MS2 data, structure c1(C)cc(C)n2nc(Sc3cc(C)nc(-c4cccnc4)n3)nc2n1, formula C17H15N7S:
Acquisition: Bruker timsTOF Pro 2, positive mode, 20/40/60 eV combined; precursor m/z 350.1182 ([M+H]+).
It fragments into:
strong (>30%): 350.118 203.052
medium (5-30%): 159.080 158.072 202.044 105.045 292.144 170.073
